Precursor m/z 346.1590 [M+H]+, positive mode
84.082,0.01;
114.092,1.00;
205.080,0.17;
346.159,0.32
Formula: C18H23N3O2S
Rdbe: 9
Smiles: CCc1ccc(-c2csc(NC(=O)C3COCCN3CC)n2)cc1
Instrument: Bruker timsTOF Pro 2
Collision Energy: 20 eV
Ccs: 190.7
